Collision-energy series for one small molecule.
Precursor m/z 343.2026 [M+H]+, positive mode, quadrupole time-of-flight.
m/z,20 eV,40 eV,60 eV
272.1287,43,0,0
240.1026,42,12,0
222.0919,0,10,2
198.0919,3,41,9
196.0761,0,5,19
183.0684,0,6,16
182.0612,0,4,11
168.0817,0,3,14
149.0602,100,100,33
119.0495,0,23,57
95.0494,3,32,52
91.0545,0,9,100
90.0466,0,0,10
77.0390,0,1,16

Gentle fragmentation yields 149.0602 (C9H9O2+) as the main ion, while stronger fragmentation makes 91.0545 (C7H7+) the main ion.
Question: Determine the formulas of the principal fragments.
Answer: 272.1287 C16H18NO3+, 240.1026 C15H14NO2+, 198.0919 C13H12NO+, 196.0761 C13H10NO+, 149.0602 C9H9O2+, 119.0495 C8H7O+, 95.0494 C6H7O+, 91.0545 C7H7+
Question: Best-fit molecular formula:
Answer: C20H26N2O3
Question: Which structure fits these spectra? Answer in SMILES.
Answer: COCc1ccccc1C(=O)NCC(c1ccc(C)o1)N1CCCC1
